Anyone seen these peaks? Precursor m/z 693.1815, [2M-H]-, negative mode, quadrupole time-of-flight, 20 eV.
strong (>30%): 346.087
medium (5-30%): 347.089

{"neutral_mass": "347.0940", "formula": "C16H17N3O4S"}
